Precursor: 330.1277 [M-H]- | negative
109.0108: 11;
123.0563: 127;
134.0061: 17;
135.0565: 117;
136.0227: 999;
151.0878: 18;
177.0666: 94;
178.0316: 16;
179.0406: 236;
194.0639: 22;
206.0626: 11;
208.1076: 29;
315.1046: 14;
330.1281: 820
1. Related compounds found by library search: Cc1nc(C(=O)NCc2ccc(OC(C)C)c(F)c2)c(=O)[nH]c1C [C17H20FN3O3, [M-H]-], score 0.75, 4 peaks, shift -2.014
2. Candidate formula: C17H21N3O2S
3. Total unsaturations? 9
4. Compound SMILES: CSc1ccc(CNC(=O)CCc2c(C)nc(=O)[nH]c2C)cc1
5. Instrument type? Bruker timsTOF Pro 2
6. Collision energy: 20/40/60 eV combined
7. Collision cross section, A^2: 174.8
